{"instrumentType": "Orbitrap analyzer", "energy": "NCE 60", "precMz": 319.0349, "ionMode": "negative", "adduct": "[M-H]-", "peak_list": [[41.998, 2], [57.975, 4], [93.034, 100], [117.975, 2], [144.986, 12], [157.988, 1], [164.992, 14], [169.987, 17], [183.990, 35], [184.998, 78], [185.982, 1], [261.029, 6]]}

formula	C15H10F2N2O2S
groups	amide; benzene ring; thiazole; aryl fluoride
smiles	c1(OCC(=O)Nc2nc3c(F)cc(F)cc3s2)ccccc1
